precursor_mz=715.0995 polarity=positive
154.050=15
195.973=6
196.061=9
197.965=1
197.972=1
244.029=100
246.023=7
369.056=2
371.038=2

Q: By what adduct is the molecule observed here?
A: [2M+Na]+
Q: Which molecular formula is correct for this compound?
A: C17H15ClN2O2S
Q: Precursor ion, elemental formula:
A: C34H30Cl2N4NaO4S2+
Q: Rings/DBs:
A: 11
Q: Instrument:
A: Bruker timsTOF Pro 2
Q: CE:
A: 60 eV
Q: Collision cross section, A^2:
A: 247.1
